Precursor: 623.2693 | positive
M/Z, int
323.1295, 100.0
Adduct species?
[2M+Na]+
What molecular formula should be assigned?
C13H18F2N4O2
Which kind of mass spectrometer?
Bruker timsTOF Pro 2
Energy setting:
60 eV
Collision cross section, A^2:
249.5
